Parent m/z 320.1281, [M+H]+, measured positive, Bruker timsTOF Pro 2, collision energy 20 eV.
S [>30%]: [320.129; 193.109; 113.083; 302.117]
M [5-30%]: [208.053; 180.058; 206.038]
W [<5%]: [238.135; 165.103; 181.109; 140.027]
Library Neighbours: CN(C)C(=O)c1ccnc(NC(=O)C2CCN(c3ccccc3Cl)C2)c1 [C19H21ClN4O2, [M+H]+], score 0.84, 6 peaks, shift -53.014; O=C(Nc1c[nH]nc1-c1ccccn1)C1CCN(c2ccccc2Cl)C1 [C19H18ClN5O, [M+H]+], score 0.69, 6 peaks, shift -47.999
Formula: C15H18ClN5O
Precursor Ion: C15H19ClN5O+
Fragments: 302.117 C15H17ClN5+, 208.053 C11H11ClNO+, 113.083 C4H9N4+
Neutral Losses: H2O (water) to 302.117
Smiles: Cc1c(NC(=O)C2CCN(c3ccccc3Cl)C2)nnn1C
Name: 1-(2-chlorophenyl)-N-(1,5-dimethyl-1H-1,2,3-triazol-4-yl)pyrrolidine-3-carboxamide
